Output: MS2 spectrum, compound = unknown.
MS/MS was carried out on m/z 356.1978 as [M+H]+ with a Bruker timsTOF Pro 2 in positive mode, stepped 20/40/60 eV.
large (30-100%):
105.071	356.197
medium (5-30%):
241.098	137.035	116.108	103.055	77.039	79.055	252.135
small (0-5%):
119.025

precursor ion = C20H26N3O3+
diagnostic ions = 77.039 = phenyl
formula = C20H25N3O3
smiles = O=C(Nc1ccc(OCCc2ccccc2)nc1)N1CCCC(CO)C1
name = 3-(hydroxymethyl)-N-[6-(2-phenylethoxy)pyridin-3-yl]piperidine-1-carboxamide
